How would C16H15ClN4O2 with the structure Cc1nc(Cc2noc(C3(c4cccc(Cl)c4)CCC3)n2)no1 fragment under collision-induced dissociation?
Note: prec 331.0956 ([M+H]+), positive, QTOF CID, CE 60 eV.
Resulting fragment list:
# ABUNDANT, > 30 %
101.0391; 102.0469; 115.0550; 125.0158; 128.0627; 129.0704; 130.0781; 137.0159
